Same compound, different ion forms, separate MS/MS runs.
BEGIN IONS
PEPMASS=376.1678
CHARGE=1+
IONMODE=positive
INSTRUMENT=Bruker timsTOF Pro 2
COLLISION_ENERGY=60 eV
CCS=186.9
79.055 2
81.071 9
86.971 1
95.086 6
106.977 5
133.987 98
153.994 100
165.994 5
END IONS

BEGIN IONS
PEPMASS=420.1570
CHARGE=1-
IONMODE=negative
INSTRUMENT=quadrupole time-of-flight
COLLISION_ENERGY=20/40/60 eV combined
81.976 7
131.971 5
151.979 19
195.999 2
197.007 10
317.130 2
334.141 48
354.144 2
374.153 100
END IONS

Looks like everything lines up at 375.1605 from 376.1678 as [M+H]+, 375.1588 from 420.1570 as [M+HCOO]- neutral.
- Chemical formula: C17H24F3N3OS
- Key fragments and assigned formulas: from the [M+HCOO]- precursor, 374.153 C17H23F3N3OS-, 151.979 C4HF3NS-, 131.971 C4F2NS-, 81.976 C3NS-
- Title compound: 3-methyl-1-{spiro[4.5]decan-1-yl}-3-{[4-(trifluoromethyl)-1,3-thiazol-2-yl]methyl}urea
- Report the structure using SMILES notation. CN(Cc1nc(C(F)(F)F)cs1)C(=O)NC1CCCC12CCCCC2
